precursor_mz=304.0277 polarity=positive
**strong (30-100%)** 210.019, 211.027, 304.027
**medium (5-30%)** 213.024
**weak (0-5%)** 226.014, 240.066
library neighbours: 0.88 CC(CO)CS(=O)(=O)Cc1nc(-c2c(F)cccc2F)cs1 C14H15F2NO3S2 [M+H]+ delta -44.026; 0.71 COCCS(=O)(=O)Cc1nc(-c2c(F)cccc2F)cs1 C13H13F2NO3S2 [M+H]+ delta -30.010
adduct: [M+H]+
neutral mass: 303.0199
candidate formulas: C12H11F2NO2S2 (+1.6 ppm), C7H6F5N5OS (-3.0 ppm), C11H7F2NO7 (+4.5 ppm), C11H11Cl2N3O3 (+8.8 ppm), C12H3F6N3 (-8.9 ppm); 59 CHNOPSFCl formulas within 10 ppm
formula: C12H11F2NO2S2
smiles: CCS(=O)(=O)Cc1nc(-c2c(F)cccc2F)cs1
name: 4-(2,6-difluorophenyl)-2-[(ethanesulfonyl)methyl]-1,3-thiazole
instrument: Bruker timsTOF Pro 2
collision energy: 20 eV
ccs: 157.7
